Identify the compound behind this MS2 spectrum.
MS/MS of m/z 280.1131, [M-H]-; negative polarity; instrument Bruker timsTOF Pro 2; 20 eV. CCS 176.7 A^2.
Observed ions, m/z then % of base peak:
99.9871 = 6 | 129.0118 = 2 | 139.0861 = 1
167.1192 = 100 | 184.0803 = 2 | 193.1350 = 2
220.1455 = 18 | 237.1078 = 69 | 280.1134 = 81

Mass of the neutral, [M-H]- basis: 280.1131 + 1.0073 = 281.1204 Da
Only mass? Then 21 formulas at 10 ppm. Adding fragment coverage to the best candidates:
C10H20FN3O3S -2.0 ppm, 90%
C13H19N3O2S +2.1 ppm, 98%
C10H17F2N3O4 +5.9 ppm, 86%
Fragment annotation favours C13H19N3O2S, with a +2.1 ppm error and RDBE of 6.
Top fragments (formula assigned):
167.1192 C9H15N2O-, loss of C4H3NOS
99.9871 C3H2NOS-, loss of C10H16N2O
Substructure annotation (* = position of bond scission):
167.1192 *NC(=O)C1CCN(C2CC2)CC1
99.9871 *c1csc(=O)[nH]1
Verdict: O=C(NCc1csc(=O)[nH]1)C1CCN(C2CC2)CC1 (formula C13H19N3O2S).
